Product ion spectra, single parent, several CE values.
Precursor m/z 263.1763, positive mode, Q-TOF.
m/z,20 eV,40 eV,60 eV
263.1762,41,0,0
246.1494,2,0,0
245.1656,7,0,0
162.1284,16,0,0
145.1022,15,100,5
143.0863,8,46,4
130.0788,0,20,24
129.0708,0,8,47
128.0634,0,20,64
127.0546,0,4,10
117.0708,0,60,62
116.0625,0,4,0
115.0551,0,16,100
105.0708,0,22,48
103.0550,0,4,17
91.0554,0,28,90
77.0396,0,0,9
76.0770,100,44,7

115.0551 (C9H7+) becomes the base peak at high energy, while 76.0770 (C3H10NO+) holds that role at low energy.
1. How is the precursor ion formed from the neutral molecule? [M+H]+
2. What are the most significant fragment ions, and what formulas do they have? 162.1284 C11H16N+; 145.1022 C11H13+; 143.0863 C11H11+; 130.0788 C10H10+; 129.0708 C10H9+; 128.0634 C10H8+; 127.0546 C10H7+; 117.0708 C9H9+
3. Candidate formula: C15H22N2O2
4. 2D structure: CC1(CNC(=O)NCCCO)Cc2ccccc2C1
